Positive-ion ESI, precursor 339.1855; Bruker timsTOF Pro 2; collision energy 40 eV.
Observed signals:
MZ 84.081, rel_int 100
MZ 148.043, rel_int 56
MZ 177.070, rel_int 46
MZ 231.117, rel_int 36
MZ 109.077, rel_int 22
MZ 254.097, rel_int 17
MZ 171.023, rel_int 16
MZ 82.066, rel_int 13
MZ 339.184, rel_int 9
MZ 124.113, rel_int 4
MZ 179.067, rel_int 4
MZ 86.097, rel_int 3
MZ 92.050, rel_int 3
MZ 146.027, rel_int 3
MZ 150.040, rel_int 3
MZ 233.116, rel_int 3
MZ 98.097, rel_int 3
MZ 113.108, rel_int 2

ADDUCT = [M+H]+
NEUTRAL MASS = 338.1776
PRECURSOR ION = C16H27N4O2S+
FRAGMENTS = 254.097 C11H16N3O2S+; 231.117 C10H19N2O2S+; 148.043 C5H10NO2S+; 109.077 C6H9N2+; 92.050 C6H6N+; 86.097 C5H12N+; 84.081 C5H10N+; 82.066 C5H8N+
NEUTRAL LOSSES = C5H11N (piperidine) to 254.097
DIAGNOSTIC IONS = 84.081 = tetrahydropyridinium (piperidine type)
FORMULA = C16H26N4O2S
RDBE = 6
GROUPS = sulfonamide; pyridine; piperidine
NAME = 6-methyl-N-[1-(piperidine-1-sulfonyl)piperidin-4-yl]pyridin-2-amine
SMILES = Cc1cccc(NC2CCN(S(=O)(=O)N3CCCCC3)CC2)n1
